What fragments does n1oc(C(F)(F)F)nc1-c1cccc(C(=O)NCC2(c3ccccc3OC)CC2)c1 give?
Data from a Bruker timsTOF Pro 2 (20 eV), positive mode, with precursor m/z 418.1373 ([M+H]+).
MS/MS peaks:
over 30%: 161.0965 [C11H13O+], 241.0223 [C10H4F3N2O2+]. 5 to 30%: 258.0489 [C10H7F3N3O2+], 418.1378 [C21H19F3N3O3+].
CCS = 196.1
